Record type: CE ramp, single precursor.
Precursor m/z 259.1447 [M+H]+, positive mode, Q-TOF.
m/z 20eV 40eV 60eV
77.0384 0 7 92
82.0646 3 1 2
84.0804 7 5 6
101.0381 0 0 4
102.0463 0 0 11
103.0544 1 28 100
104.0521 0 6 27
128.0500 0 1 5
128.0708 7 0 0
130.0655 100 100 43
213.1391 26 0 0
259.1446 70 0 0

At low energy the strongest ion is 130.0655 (C9H8N+), but at high energy 103.0544 (C8H7+) outgrows it.
Q: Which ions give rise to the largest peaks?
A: 213.1391 C14H17N2+, 130.0655 C9H8N+, 103.0544 C8H7+, 102.0463 C8H6+, 77.0384 C6H5+
Q: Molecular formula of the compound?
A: C15H18N2O2
Q: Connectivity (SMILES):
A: Cc1ccc(CN2CCCC2(C)C(=O)O)cc1C#N
